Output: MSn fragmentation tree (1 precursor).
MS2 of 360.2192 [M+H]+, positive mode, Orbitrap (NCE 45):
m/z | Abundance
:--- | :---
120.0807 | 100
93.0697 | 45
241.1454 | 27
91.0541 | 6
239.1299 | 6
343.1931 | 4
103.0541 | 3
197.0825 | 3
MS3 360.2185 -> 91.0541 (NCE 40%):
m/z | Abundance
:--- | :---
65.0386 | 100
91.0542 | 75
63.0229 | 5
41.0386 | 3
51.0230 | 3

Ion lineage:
C22H26N5+ -(C15H19N5)-> C7H7+
Question: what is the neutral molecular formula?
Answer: C22H25N5
Question: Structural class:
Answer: Organoheterocyclic compounds > Quinolines and derivatives > Imidazoquinolines
Question: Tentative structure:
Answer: CCCCc1nc2c(N)nc3ccccc3c2n1Cc1ccc(CN)cc1
Question: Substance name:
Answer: TLR7/8 agonist 1
